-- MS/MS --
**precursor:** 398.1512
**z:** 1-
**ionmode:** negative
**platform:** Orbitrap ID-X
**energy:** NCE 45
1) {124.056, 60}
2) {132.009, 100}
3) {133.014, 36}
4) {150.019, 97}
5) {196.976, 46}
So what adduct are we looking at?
[M-H]-
Formula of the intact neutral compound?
C21H22FN3O4
Structure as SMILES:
CC1(C)Oc2ccc(NC(=O)C(=O)N3CCN(c4ccc(F)cc4)CC3)cc2O1
